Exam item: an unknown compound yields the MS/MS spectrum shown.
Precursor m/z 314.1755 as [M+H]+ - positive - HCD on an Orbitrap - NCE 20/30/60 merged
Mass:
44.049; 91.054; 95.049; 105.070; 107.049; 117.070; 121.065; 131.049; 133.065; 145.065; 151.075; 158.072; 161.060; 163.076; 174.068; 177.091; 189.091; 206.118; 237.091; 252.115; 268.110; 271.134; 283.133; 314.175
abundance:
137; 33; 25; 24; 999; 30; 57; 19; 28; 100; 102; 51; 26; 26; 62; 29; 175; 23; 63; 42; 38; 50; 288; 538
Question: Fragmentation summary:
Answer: 283.133 C18H19O3+; 189.091 C12H13O2+; 107.049 C7H7O+
Question: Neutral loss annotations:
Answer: CH5N (methylamine) to 283.133
Question: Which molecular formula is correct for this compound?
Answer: C19H23NO3
Question: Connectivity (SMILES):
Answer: COc1cc2c(cc1OC)C(Cc1ccc(O)cc1)N(C)CC2
Question: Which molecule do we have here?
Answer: Armepavine
